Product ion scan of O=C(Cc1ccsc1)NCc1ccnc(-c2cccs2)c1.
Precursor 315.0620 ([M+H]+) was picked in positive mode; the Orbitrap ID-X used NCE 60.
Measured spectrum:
97.011	0.225
162.037	0.220
173.030	0.038
174.037	0.125
175.045	0.696
189.048	0.092
190.056	0.062
217.043	1.000
